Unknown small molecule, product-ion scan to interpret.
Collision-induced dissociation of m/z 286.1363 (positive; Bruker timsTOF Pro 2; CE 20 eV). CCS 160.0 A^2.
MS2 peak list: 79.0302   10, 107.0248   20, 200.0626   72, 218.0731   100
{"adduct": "[M+H]+", "neutral_mass": "285.1277", "precursor_ion": "C16H17FN3O+", "fragments": "218.0731 C11H9FN3O+, 200.0626 C11H7FN3+, 107.0248 C5H3N2O+", "formula": "C16H16FN3O", "rdbe": "10", "groups": "amide; benzene ring; aryl fluoride", "smiles": "O=C(c1cnccn1)N(c1ccccc1F)C1CCCC1"}
